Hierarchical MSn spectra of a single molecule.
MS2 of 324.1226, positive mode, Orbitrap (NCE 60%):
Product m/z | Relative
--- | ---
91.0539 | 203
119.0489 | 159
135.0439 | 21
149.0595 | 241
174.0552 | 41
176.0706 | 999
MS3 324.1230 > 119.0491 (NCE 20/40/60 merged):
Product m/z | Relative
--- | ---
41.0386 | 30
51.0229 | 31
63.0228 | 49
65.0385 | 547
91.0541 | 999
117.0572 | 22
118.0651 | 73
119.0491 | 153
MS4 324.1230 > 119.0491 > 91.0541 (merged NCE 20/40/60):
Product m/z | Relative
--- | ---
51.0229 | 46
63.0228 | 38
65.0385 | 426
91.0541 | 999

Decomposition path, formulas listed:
C19H18NO4+ -(C11H11NO3)-> C8H7O+ -(CO)-> C7H7+
1. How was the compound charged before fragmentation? [M+H]+
2. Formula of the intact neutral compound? C19H17NO4
3. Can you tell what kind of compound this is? Protoberberine alkaloids and derivatives
4. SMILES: c1cc2c(c3c1CC1c4cc5c(cc4CCN1C3)OCO5)OCO2
5. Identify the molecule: (S)-Stylopine
6. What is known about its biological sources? Chelidonium majus, Corydalis yanhusuo, Fumaria parviflora, Fumaria indica, among others
